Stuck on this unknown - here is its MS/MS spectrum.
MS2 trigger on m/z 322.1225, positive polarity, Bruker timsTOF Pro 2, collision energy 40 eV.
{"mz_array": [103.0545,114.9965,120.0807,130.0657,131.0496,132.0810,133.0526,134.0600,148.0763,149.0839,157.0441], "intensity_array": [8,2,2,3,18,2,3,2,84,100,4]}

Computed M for [M+H]+: 322.1225 - 1.0073 = 321.1152
51 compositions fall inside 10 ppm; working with C15H19N3O3S (+1.6 ppm; RDBE 8).
Proposed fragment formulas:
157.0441 C6H9N2OS+, loss of C9H11NO2
149.0839 C9H11NO+, loss of C6H9N2O2S
148.0763 C9H10NO+, loss of C6H10N2O2S
131.0496 C9H7O+, loss of C6H13N3O2S
130.0657 C9H8N+, loss of C6H12N2O3S
103.0545 C8H7+, loss of C7H13N3O3S
Fragment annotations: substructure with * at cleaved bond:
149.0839 *N1CCCc2cccc(O)c21
148.0763 *N1CCCc2cccc(O)c21
131.0496 *CCCc1cccc(O)c1*
130.0657 *c1cccc2c1N(*)CCC2
Annotation: CC(C)n1cnc(S(=O)(=O)N2CCCc3cccc(O)c32)c1, C15H19N3O3S
